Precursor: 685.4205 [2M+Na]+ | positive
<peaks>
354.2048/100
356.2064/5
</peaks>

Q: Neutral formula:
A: C20H29NO3
Q: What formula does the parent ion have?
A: C40H58N2NaO6+
Q: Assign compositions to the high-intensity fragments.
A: 354.2048 C20H29NNaO3+
Q: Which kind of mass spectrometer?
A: Bruker timsTOF Pro 2
Q: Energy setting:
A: 40 eV
Q: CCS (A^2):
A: 267.7
